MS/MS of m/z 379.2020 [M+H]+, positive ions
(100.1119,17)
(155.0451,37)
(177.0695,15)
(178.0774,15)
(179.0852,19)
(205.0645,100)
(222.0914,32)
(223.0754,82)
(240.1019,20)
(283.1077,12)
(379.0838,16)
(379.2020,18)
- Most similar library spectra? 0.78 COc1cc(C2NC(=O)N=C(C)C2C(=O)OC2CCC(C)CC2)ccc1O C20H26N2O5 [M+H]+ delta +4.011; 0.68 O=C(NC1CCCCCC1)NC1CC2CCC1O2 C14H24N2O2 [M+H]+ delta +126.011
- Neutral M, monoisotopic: 378.1943
- Formulas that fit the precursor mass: C17H31ClF4O2 (-0.4 ppm), C23H26N2O3 (+1.0 ppm), C18H29F3N2OS (-1.4 ppm); 30 CHNOPSFCl formulas within 5 ppm
- Identify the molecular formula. C23H26N2O3
- Key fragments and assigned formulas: 240.1019 C15H14NO2+; 223.0754 C15H11O2+; 222.0914 C15H12NO+; 205.0645 C15H9O+; 155.0451 C6H7N2O3+
- What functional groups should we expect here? ester; urea; benzene ring
- What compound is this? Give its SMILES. c1cccc2c(C3NC(=O)NC(C)=C3C(=O)OC3CCCCCC3)cccc12
- Instrument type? Orbitrap ID-X
- Which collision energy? merged NCE 20/30/60
